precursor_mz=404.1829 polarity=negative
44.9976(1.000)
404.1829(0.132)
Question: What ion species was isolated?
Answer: [M+HCOO]-
Question: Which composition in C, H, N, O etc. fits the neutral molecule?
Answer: C19H25N3O4
Question: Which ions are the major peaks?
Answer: 44.9976 CHO2-
Question: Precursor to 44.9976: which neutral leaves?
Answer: C19H25N3O4
Question: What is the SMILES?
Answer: O=C(NCC1CC(=O)N(c2ccc3c(c2)OCO3)C1)NC1CCCCC1
Question: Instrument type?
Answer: Orbitrap ID-X
Question: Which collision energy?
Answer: NCE 15%
